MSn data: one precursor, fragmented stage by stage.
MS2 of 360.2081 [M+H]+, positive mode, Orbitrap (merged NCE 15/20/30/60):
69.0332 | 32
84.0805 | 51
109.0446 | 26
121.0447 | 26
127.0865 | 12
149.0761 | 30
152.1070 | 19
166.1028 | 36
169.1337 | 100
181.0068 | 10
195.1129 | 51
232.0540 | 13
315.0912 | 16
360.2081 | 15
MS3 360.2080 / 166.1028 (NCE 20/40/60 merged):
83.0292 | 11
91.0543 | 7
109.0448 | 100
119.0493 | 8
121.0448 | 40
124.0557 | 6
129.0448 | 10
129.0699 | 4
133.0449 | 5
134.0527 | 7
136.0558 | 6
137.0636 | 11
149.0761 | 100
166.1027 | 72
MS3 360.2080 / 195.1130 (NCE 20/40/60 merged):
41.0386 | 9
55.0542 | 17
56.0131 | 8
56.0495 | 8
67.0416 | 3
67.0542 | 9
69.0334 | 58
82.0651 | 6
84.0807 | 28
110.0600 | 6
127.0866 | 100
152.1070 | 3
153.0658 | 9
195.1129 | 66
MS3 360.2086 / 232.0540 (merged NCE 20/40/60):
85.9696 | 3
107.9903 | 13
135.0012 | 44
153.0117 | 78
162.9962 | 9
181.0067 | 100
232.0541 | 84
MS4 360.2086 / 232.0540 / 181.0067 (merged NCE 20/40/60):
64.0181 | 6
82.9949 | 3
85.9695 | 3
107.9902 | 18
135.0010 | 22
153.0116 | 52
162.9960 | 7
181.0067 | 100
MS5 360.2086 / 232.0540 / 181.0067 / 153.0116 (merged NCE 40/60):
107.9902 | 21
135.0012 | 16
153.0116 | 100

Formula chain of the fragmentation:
C20H27FN3O2+, minus C10H14N2O2 gives C10H13FN+
C20H27FN3O2+, minus C10H12FN gives C10H15N2O2+
Question: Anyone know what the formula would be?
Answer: C20H26FN3O2
Question: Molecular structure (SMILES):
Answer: O=C(NCC1(c2ccc(F)cc2)CC1)NC1CCN(C(=O)C2CC2)CC1
